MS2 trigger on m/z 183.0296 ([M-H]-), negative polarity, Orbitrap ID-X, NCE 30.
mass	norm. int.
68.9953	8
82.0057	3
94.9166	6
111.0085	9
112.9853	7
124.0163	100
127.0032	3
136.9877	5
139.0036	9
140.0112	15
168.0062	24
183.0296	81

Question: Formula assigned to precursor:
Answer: C8H7O5-
Question: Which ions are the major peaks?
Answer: 168.0062 C7H4O5-; 140.0112 C6H4O4-; 124.0163 C6H4O3-
Question: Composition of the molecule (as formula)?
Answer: C8H8O5
Question: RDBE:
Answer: 5
Question: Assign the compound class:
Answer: Benzoic acids and derivatives
Question: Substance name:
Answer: Methyl gallate
Question: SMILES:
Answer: COC(=O)c1cc(O)c(O)c(O)c1
Question: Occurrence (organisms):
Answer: Haematoxylum campechianum, Paeonia emodi, Galphimia glauca and 56 more
